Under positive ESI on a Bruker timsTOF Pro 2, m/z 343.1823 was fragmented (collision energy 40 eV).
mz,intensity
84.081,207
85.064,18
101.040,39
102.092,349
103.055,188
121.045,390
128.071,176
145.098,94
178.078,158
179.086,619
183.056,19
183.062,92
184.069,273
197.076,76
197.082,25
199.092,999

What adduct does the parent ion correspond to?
[M+H]+
Neutral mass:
342.1744
Possible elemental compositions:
C22H27ClO (-0.1 ppm), C12H25ClF2N6O (+1.1 ppm), C20H23FN2O2 (+2.0 ppm); 47 CHNOPSFCl formulas within 10 ppm
Anyone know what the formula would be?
C20H23FN2O2
Identify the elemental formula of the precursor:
C20H24FN2O2+
MS2 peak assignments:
199.092 C14H12F+; 128.071 C6H10NO2+; 121.045 C8H6F+; 102.092 C5H12NO+; 84.081 C5H10N+
Calc. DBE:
10
Predicted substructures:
alcohol; urea; benzene ring; pyrrolidine; aryl fluoride
What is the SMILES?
O=C(NC(Cc1ccccc1)c1ccccc1F)N1CCC(CO)C1
